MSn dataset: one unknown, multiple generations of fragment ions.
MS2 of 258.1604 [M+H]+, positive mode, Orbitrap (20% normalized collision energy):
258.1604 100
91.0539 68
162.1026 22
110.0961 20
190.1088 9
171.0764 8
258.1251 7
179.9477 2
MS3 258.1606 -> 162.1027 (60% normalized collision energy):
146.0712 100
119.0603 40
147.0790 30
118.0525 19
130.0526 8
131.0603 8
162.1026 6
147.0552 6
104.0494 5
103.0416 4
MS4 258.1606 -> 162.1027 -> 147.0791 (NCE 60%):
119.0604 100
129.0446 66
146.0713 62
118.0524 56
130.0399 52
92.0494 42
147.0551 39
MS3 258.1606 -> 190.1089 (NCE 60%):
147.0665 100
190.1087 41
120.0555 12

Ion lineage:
C15H20N3O+ -(C6H8O)-> C9H12N3+ -(CH3)-> C8H9N3+
FORMULA	C15H19N3O
SMILES	c1ccc(CNc2nnc(CC3CCCC3)o2)cc1
